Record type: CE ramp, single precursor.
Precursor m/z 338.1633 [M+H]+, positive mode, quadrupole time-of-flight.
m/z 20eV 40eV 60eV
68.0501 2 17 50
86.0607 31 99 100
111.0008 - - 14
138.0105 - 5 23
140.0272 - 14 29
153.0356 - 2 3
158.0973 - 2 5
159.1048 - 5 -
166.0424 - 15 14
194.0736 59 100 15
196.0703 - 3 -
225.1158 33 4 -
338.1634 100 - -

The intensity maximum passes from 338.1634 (C17H25ClN3O2+) at low energy to 86.0607 (C4H8NO+) at high energy.
Q: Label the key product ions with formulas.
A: 225.1158 C12H18ClN2+, 194.0736 C11H13ClN+, 166.0424 C9H9ClN+, 140.0272 C7H7ClN+, 138.0105 C7H5ClN+, 111.0008 C6H4Cl+, 86.0607 C4H8NO+, 68.0501 C4H6N+
Q: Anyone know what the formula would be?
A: C17H24ClN3O2
Q: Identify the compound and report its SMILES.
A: C1C(O)CNC1C(=O)N(C)C1CCN(c2ccc(Cl)cc2)CC1
